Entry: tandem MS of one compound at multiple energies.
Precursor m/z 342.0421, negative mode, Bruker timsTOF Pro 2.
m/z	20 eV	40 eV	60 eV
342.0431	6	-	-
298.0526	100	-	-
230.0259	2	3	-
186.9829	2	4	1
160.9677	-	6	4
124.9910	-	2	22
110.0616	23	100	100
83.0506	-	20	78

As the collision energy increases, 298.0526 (C13H14Cl2N3O-) gives way to 110.0616 (C6H8NO-) as the dominant ion.
{"adduct": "[M-H]-", "fragments": "298.0526 C13H14Cl2N3O-; 124.9910 C5H2ClN2-; 110.0616 C6H8NO-; 83.0506 C5H7O-", "formula": "C14H15Cl2N3O3", "smiles": "O=C(O)C1(C(=O)N2CCN(c3ncc(Cl)cc3Cl)CC2)CC1", "name": "1-[4-(3,5-dichloropyridin-2-yl)piperazine-1-carbonyl]cyclopropane-1-carboxylic acid"}
